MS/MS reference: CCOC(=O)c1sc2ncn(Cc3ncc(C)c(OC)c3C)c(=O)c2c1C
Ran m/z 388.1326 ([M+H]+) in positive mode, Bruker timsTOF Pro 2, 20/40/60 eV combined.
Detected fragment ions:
388.1332 100
120.0813 62
150.0923 49
93.0701 25
77.0386 20
91.0543 10
360.1010 3
94.0413 2
Collision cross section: 196.5
